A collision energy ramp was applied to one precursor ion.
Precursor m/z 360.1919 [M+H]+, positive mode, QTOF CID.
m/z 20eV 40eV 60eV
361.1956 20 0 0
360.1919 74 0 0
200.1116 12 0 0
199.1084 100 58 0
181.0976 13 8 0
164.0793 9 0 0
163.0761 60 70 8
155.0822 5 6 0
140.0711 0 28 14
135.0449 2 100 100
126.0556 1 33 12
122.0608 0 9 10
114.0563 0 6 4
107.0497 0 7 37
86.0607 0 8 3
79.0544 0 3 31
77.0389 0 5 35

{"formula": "C19H25N3O4", "smiles": "CCOc1ccc(C(=O)N2CC(N3CC(C(=O)NC)CC3=O)C2)cc1C"}
